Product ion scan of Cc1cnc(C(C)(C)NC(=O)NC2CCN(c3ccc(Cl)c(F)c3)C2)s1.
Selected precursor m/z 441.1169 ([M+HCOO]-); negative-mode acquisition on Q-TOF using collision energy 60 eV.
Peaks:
mz = 98.007 intensity = 100 ion = C4H4NS-, mz = 122.044 intensity = 3, mz = 144.003 intensity = 73, mz = 158.019 intensity = 58, mz = 170.019 intensity = 23, mz = 185.028 intensity = 5, mz = 201.074 intensity = 4, mz = 255.076 intensity = 4
